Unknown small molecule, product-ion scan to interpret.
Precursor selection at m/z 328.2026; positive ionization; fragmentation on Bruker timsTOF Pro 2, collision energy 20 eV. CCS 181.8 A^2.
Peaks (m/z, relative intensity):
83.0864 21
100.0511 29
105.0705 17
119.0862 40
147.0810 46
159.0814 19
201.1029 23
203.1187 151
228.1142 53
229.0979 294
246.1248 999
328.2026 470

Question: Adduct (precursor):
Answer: [M+H]+
Question: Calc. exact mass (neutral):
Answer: 327.1947
Question: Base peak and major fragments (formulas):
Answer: 246.1248 C13H16N3O2+, 229.0979 C13H13N2O2+, 228.1142 C13H14N3O+, 203.1187 C12H15N2O+, 119.0862 C9H11+
Question: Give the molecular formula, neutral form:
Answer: C19H25N3O2
Question: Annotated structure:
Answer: Cc1cccc(CCc2nc(CC(=O)NC3CCCCC3)no2)c1
